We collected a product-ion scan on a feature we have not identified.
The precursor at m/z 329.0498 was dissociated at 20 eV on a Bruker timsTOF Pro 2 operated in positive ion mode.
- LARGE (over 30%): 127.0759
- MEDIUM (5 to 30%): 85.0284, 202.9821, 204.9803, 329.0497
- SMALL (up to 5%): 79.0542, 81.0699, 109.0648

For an [M+H]+ ion, the uncharged species has mass 329.0498 - 1.0073 = 328.0425 Da.
Elemental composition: C13H17BrN2O3, +0.8 ppm, RDBE 6.
Main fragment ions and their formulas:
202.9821 C6H8BrN2O+, loss of C7H10O2
127.0759 C7H11O2+, loss of C6H7BrN2O
85.0284 C4H5O2+, loss of C9H13BrN2O
Rough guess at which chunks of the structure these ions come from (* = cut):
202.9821 *Nc1cc(OC)c(Br)cn1
127.0759 *C(=O)CCC1CCCO1
Candidate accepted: C(CC1CCCO1)C(=O)Nc1cc(OC)c(Br)cn1, C13H17BrN2O3.
The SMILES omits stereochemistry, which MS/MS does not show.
